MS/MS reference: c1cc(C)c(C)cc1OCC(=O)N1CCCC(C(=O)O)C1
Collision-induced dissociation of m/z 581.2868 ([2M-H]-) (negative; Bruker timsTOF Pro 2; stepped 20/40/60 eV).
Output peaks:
mass=121.065, height=10 C8H9O-
mass=128.071, height=7 C6H10NO2-
mass=178.086, height=5 C10H12NO2-
mass=188.146, height=12
mass=246.154, height=5
mass=290.141, height=100 C16H20NO4-
CCS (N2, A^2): 234.1
